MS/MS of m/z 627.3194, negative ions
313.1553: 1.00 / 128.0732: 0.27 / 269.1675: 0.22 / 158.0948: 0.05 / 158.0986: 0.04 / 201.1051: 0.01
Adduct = [2M-H]-
Formula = C18H22N2O3
Rdbe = 9
Smiles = Cn1cc(CCC(=O)N2CCCC(C(=O)O)C2)c2ccccc21
Instrument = Bruker timsTOF Pro 2
Collision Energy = stepped 20/40/60 eV
Ccs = 244.5
